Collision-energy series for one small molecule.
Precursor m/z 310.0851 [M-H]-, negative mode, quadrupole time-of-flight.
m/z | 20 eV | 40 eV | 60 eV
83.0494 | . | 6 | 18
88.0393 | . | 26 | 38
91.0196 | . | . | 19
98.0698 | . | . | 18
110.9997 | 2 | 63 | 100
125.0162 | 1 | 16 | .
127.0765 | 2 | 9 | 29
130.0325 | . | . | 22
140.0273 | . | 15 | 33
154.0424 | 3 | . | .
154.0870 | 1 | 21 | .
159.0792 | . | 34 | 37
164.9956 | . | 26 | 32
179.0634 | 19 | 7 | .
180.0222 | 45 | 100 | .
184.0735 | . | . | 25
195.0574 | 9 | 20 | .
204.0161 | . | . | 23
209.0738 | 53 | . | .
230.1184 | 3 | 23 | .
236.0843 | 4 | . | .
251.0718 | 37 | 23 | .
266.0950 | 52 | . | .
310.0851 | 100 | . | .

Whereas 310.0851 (C15H17ClNO4-) is the most intense fragment under gentle conditions, 110.9997 (C6H4Cl-) prevails under harsh ones.
FORMULA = C15H18ClNO4
SMILES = CN(CC(=O)O)C(=O)C1(c2ccc(Cl)cc2)CCOCC1
